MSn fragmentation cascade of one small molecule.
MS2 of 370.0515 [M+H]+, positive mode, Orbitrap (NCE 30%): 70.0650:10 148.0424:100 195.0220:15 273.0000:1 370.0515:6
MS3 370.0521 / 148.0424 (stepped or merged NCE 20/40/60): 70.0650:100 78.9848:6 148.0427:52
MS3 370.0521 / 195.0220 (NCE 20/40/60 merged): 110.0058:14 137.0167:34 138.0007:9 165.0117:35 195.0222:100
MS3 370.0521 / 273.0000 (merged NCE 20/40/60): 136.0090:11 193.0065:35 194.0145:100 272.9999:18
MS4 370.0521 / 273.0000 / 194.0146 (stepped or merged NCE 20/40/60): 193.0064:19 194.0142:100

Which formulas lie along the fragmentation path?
C14H16N3O5S2+, minus C9H6N2O3S gives C5H10NO2S+
C14H16N3O5S2+, minus C6H9NO3S gives C8H7N2O2S+
FORMULA	C14H15N3O5S2
SMILES	CS(=O)(=O)N1CCCC1C(=O)Nc1nc2cc3c(cc2s1)OCO3
